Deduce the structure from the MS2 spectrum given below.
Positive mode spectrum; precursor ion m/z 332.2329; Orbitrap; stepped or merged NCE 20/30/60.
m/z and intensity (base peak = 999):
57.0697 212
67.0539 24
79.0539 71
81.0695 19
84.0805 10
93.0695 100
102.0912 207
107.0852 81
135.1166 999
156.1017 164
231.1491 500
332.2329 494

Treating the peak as [M+H]+ leaves a neutral of 332.2329 - 1.0073 = 331.2256 Da.
Within 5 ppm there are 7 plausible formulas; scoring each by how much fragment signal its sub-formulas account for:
C9H27F2N9O2 +0.1 ppm, 80%
C19H29N3O2 -1.1 ppm, 100%
C14H30ClN7 +1.5 ppm, 84%
C12H26FN9O +3.6 ppm, 93%
Formula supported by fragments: C19H29N3O2, -1.1 ppm, RDBE 7.
Diagnostic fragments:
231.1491 C14H19N2O+, loss of C5H11NO
135.1166 C10H15+, loss of C9H15N3O2
102.0912 C5H12NO+, loss of C14H18N2O
93.0695 C7H9+, loss of C12H21N3O2
57.0697 C4H9+, loss of C15H21N3O2; butyl cation
Fragment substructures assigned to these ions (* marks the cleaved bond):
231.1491 *CCc1nc(C23CC4CC(CC(C4)C2)C3)no1
135.1166 *C12CC3CC(CC(C3)C1)C2
102.0912 *NC(=O)C(C)(C)C
57.0697 *C(C)(C)C
Correct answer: CC(C)(C)C(=O)NCCc1nc(C23CC4CC(CC(C4)C2)C3)no1 with formula C19H29N3O2
